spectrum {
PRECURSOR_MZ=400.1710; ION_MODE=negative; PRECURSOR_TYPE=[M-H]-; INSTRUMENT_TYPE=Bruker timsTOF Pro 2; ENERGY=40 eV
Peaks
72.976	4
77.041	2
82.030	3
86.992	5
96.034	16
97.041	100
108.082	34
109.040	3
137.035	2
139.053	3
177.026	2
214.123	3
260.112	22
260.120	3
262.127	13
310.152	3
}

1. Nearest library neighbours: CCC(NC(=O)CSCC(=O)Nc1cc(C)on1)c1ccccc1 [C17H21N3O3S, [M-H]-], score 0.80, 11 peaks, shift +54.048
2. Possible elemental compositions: C17H30ClF2NO5 (+0.5 ppm), C21H27N3O3S (+2.4 ppm), C16H25F2N7OS (-6.6 ppm), C18H28F5NOS (-7.2 ppm), C15H32ClN3O5S (+7.9 ppm); 97 CHNOPSFCl formulas within 10 ppm
3. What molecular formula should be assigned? C21H27N3O3S
4. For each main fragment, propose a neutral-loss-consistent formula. 262.127 C15H20NOS-, 260.112 C15H18NOS-, 108.082 C7H10N-, 97.041 C4H5N2O-, 96.034 C4H4N2O-
5. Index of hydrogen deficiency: 10
6. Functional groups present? amide; thioether; benzene ring
7. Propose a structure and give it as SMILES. o1nc(NC(=O)CSCC(=O)NC(c2ccccc2)C2CCCCC2)cc1C
8. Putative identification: N-[cyclohexyl(phenyl)methyl]-2-({[(5-methyl-1,2-oxazol-3-yl)carbamoyl]methyl}sulfanyl)acetamide
